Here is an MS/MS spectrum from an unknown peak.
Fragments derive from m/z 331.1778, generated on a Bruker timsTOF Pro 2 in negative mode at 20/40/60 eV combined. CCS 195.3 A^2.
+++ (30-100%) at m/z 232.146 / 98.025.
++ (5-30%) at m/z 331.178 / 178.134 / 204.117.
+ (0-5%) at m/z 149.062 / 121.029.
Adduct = [M-H]-
Neutral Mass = 332.1848
Precursor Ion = C17H23N4O3-
Fragments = 232.146 C13H18N3O-; 178.134 C10H16N3-; 98.025 C4H4NO2-
Formula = C17H24N4O3
Rdbe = 8
Groups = amide, imide, pyrazole
Smiles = O=C(CCN1C(=O)CCC1=O)Nc1cc(CC2CCCCC2)n[nH]1
